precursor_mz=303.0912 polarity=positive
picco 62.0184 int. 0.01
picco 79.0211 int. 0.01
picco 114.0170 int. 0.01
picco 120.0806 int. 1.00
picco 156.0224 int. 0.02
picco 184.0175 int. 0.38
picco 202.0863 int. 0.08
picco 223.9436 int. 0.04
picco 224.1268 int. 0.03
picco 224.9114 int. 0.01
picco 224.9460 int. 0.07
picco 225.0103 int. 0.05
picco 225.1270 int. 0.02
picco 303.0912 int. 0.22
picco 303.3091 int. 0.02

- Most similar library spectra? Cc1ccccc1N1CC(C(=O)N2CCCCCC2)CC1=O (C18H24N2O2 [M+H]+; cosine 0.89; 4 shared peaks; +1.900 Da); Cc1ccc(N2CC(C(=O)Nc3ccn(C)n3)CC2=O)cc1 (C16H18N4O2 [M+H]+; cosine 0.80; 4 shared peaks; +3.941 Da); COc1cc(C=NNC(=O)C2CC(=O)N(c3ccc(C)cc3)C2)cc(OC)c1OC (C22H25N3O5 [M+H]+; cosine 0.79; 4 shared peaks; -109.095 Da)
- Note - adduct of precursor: [M+H]+
- Elemental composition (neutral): C14H14N4O2S
- Compound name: 1-(4-methylphenyl)-5-oxo-N-(1,3,4-thiadiazol-2-yl)pyrrolidine-3-carboxamide
- SMILES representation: Cc1ccc(N2CC(C(=O)Nc3nncs3)CC2=O)cc1
- Which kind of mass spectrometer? Orbitrap ID-X
- Collision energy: NCE 15%
